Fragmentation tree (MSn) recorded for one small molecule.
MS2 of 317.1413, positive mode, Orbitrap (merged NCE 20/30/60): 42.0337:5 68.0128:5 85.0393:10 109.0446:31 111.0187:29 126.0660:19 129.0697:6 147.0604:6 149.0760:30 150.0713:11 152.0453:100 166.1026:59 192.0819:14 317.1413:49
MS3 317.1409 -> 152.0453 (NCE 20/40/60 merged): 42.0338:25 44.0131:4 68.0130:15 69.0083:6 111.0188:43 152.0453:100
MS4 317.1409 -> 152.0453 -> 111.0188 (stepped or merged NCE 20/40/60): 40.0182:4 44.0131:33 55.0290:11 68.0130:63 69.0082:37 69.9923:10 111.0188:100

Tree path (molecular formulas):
C16H18FN4O2+ -(C10H12FN)-> C6H6N3O2+ -(C2H3N)-> C4H3N2O2+
Q: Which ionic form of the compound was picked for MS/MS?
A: [M+H]+
Q: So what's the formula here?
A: C16H17FN4O2
Q: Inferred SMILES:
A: COc1cc(NC(=O)N2CCc3cccc(F)c3C2C)ncn1
